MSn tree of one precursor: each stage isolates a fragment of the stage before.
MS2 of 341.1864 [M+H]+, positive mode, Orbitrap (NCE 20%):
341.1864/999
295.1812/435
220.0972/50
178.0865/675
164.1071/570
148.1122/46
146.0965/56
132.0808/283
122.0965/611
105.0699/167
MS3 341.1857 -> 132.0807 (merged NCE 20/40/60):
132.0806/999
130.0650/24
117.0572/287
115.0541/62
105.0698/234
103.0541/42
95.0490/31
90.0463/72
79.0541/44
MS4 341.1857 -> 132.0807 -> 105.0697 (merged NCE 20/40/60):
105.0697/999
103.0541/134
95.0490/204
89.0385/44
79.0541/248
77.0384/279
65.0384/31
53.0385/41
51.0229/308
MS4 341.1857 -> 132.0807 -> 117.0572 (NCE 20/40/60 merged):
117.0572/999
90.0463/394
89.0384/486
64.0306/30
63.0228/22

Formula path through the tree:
C20H25N2O3+ -(C11H15NO3)-> C9H10N+ -(CHN)-> C8H9+
C20H25N2O3+ -(C11H15NO3)-> C9H10N+ -(CH3)-> C8H7N+
{"formula": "C20H24N2O3", "smiles": "Cc1ccc(C)c(NC(=O)CC(NCCc2ccccc2)C(=O)O)c1"}
